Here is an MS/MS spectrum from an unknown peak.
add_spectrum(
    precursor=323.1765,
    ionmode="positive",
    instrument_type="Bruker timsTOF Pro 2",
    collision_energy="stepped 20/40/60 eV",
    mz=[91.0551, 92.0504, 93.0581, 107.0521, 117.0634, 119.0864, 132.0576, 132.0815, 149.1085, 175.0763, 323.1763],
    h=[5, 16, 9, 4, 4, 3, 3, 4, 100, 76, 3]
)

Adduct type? [M+H]+. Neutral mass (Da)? 322.1681. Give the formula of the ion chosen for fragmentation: C20H23N2O2+. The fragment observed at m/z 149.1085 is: C9H13N2+. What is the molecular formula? C20H22N2O2. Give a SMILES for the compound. O=C(c1ccc2c(c1O)CCCC2)N(Cc1ccccn1)C1CC1.
